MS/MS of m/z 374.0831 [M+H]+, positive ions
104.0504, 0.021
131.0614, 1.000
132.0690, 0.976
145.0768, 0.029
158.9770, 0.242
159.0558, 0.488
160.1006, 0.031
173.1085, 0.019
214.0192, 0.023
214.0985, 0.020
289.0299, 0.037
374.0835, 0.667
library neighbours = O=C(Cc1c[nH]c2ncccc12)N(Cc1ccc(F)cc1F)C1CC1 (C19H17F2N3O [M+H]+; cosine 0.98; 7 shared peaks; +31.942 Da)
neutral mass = 373.0749
formula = C19H17Cl2N3O
fragments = 159.0558 C9H7N2O+, 158.9770 C7H5Cl2+, 132.0690 C8H8N2+
smiles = O=C(Cc1c[nH]c2ncccc12)N(Cc1ccc(Cl)c(Cl)c1)C1CC1
instrument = Bruker timsTOF Pro 2
collision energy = 40 eV
ccs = 177.0
